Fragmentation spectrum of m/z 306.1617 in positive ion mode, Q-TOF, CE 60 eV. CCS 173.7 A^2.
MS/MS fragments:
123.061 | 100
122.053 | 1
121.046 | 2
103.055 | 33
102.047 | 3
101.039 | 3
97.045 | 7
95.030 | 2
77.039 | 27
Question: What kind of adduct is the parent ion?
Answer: [M+H]+
Question: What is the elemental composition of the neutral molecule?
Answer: C16H20FN3O2
Question: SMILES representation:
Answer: Cc1cccc(CN2CC(O)C(Oc3cnn(C)c3)C2)c1F
